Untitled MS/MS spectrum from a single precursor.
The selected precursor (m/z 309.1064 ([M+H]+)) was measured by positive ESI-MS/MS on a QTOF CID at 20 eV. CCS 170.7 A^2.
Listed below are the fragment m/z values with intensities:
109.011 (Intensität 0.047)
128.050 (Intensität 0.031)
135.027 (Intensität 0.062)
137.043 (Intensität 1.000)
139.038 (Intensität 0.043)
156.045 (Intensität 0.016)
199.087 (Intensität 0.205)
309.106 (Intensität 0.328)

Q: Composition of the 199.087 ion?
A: C12H11N2O+
Q: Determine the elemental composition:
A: C18H16N2OS
Q: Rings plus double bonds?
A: 12
Q: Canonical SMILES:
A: O=C(NCCSc1ccccc1)c1ccc2ccccc2n1
